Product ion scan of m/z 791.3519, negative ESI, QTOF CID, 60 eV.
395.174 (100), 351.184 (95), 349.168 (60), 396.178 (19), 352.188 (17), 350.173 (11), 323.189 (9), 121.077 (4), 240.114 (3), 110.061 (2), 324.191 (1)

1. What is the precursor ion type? [2M-H]-
2. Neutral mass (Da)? 396.1798
3. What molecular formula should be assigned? C21H24N4O4
4. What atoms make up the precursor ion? C42H47N8O8-
5. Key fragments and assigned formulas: 351.184 C20H23N4O2-; 349.168 C20H21N4O2-; 323.189 C19H23N4O-; 121.077 C7H9N2-
6. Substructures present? carboxylic acid, amide, benzene ring, piperidine, pyrazole
7. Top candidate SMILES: Cn1nc(C(=O)Nc2cccc(C(=O)N3CCCCC3C(=O)O)c2)cc1C1CC1
8. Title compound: 1-[3-(5-cyclopropyl-1-methyl-1H-pyrazole-3-amido)benzoyl]piperidine-2-carboxylic acid
